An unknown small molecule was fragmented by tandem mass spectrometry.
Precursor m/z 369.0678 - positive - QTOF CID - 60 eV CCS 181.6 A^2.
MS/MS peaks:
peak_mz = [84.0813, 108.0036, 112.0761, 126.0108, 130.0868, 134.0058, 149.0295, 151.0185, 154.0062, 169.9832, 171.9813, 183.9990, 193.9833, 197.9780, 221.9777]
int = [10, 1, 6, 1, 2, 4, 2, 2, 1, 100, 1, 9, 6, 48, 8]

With [M+H]+ as the ion type, we get M = 369.0678 - 1.0073 = 368.0605.
Taking C16H17ClN2O4S from the 174 candidates at 10 ppm (+2.1 ppm error, RDBE 9).
Annotated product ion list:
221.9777 C10H5ClNOS+, loss of C6H13NO3
197.9780 C8H5ClNOS+, loss of C8H13NO3
193.9833 C9H5ClNS+, loss of C7H13NO4
183.9990 C8H7ClNS+, loss of C8H11NO4
169.9832 C7H5ClNS+, loss of C9H13NO4
112.0761 C6H10NO+, loss of C10H8ClNO3S
84.0813 C5H10N+, loss of C11H8ClNO4S; tetrahydropyridinium (piperidine type)
Fragmentation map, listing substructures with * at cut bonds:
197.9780 *C1Sc2ccc(Cl)cc2NC1=O
84.0813 *C1CCCN(*)C1
Identification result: 1-[2-(6-chloro-3-oxo-3,4-dihydro-2H-1,4-benzothiazin-2-yl)acetyl]piperidine-3-carboxylic acid (C16H17ClN2O4S) with SMILES C1CCN(C(=O)CC2Sc3ccc(Cl)cc3NC2=O)CC1C(=O)O.
